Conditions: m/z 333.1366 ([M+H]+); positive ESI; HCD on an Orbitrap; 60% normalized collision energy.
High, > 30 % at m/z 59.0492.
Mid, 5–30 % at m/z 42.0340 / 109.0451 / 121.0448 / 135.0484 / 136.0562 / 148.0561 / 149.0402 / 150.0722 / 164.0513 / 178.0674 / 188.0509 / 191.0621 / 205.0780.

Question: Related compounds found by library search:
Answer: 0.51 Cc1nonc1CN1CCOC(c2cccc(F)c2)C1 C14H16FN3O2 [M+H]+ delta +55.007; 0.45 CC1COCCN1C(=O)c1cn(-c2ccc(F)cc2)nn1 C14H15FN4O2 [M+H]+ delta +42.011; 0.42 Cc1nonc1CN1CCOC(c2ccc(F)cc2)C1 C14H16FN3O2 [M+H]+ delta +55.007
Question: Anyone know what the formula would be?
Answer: C16H17FN4O3
Question: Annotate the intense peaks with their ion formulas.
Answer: 205.0780 C11H10FN2O+, 109.0451 C7H6F+, 59.0492 C3H7O+
Question: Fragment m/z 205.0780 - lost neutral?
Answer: C5H8N2O2
Question: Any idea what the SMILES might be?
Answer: COC(C)c1noc(COc2ccc(F)cc2-c2ccnn2C)n1
